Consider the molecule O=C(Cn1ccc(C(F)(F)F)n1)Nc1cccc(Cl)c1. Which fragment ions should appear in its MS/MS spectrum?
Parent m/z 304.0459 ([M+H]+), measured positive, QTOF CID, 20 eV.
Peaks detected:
# SHORT (up to 5%)
128.026 [C6H7ClN+]
# MEDIUM (5 to 30%)
140.027, 168.022 [C8H7ClNO+]
# TALL (over 30%)
149.033 [C5H4F3N2+], 286.036 [C12H8ClF3N3+], 304.046 [C12H10ClF3N3O+]
Ion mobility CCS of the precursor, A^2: 165.0
